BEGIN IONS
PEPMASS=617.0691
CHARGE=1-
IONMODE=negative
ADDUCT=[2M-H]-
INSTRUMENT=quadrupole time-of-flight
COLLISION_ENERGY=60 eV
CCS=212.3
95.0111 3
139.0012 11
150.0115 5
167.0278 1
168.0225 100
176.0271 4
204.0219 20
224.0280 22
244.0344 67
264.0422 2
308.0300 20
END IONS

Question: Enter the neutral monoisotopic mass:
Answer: 309.0380
Question: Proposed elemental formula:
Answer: C12H11ClF3NO3
Question: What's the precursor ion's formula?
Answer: C24H21Cl2F6N2O6-
Question: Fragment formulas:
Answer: 244.0344 C11H9ClF2NO-, 224.0280 C11H8ClFNO-, 204.0219 C11H7ClNO-, 176.0271 C10H7ClN-, 168.0225 C8H7ClNO-, 150.0115 C8H5ClN-, 139.0012 C4H2F3O2-, 95.0111 C3H2F3-
Question: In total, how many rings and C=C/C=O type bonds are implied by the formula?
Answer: 6
Question: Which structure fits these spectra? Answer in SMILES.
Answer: Cc1cc(Cl)ccc1C(=O)NC(CC(=O)O)C(F)(F)F
